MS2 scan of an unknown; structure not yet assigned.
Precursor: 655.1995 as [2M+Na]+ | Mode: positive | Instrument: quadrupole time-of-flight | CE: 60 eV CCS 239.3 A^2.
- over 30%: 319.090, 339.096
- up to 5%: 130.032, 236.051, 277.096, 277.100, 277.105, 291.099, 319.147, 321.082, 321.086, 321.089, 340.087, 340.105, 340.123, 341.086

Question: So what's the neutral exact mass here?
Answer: 316.1057
Question: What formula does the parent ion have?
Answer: C28H36F4N4NaO4S2+
Question: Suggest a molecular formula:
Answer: C14H18F2N2O2S
Question: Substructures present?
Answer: urea, thioether, benzene ring
Question: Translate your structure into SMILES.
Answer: O=C(NCCc1ccccc1OC(F)F)N1CCSCC1
